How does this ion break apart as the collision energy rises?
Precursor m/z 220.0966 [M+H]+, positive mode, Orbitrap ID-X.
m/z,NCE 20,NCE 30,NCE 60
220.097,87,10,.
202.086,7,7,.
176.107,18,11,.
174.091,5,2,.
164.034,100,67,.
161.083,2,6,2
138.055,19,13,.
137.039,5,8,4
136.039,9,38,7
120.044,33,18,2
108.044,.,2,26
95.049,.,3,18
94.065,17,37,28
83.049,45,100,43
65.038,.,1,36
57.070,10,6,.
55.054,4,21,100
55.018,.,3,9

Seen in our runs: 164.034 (C8H6NO3+) tops the low-energy scan, 55.054 (C4H7+) tops the high-energy scan.
- Which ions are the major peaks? 176.107 C11H14NO+, 164.034 C8H6NO3+, 138.055 C7H8NO2+, 136.039 C7H6NO2+, 120.044 C7H6NO+, 108.044 C6H6NO+, 95.049 C6H7O+, 94.065 C6H8N+
- Which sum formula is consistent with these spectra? C12H13NO3
- Candidate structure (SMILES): CC1CC1C(=O)Nc1ccc(C(=O)O)cc1
